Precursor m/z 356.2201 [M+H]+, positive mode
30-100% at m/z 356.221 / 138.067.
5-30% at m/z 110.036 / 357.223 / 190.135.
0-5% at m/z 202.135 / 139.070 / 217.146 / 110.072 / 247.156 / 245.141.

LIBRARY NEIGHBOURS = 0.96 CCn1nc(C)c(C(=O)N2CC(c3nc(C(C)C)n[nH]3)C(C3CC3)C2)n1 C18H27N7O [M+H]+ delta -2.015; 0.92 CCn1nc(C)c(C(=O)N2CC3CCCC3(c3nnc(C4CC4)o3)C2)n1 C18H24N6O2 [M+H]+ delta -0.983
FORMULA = C18H25N7O
GROUPS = amide; pyrrolidine
SMILES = CCn1nc(C)c(C(=O)N2CC(c3nc(C4CC4)n[nH]3)C(C3CC3)C2)n1
INSTRUMENT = Bruker timsTOF Pro 2
COLLISION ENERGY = 20/40/60 eV combined
CCS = 188.4
